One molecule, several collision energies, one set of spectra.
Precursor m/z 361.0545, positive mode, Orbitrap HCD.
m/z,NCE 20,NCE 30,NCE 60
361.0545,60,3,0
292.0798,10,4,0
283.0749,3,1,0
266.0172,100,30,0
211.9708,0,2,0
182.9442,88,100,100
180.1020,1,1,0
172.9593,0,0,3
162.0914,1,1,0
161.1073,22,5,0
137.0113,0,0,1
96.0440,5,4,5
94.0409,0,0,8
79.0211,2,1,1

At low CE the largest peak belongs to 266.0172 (C12H13BrNO+); by high CE, 182.9442 (C7H4BrO+) is largest.
1. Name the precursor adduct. [M+H]+
2. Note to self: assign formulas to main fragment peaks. 266.0172 C12H13BrNO+, 182.9442 C7H4BrO+, 161.1073 C10H13N2+
3. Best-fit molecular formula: C17H17BrN2O2
4. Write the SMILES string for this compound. O=C(c1ccccc1Br)N1CCC(COc2ccccn2)C1
